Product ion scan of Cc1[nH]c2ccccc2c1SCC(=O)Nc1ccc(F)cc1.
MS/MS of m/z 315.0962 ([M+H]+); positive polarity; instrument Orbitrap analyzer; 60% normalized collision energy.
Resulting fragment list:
#peak_mz;Intensity
162.0372;100.0
130.0650;52.8
118.0649;42.6
112.0555;5.6
81.0332;5.1
117.0571;4.5
44.9792;4.4
146.0599;3.4
131.0727;3.2
128.0493;2.2
79.0209;2.2
